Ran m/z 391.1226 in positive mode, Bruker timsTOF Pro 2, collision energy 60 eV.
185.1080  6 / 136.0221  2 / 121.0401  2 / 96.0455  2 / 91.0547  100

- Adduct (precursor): [M+H]+
- Possible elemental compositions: C21H18N4O2S (+0.7 ppm), C14H20F5N2O3P (+5.5 ppm), C24H20FO2P (-8.1 ppm); 157 CHNOPSFCl formulas within 10 ppm
- Which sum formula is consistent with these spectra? C21H18N4O2S
- MS2 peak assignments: 185.1080 C12H13N2+; 91.0547 C7H7+
- Output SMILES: O=C(CCc1nc(-c2ccsc2)no1)N(Cc1ccccc1)c1ccncc1
